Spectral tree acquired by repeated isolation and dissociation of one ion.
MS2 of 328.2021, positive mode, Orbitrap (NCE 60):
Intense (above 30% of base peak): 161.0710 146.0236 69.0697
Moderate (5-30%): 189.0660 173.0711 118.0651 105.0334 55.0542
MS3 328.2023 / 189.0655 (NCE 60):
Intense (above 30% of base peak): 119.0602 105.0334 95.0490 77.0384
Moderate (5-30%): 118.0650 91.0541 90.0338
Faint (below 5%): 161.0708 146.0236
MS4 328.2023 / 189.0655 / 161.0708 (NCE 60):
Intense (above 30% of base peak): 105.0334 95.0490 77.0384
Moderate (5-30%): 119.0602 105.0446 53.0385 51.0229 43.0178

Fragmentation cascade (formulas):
C19H26N3O2+, minus C9H17N gives C10H9N2O2+, minus CO gives C9H9N2O+
- Ion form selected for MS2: [M+H]+
- Neutral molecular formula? C19H25N3O2
- Proposed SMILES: CC1(C)CCC(C(=O)NCCc2nnc(-c3ccccc3)o2)CC1
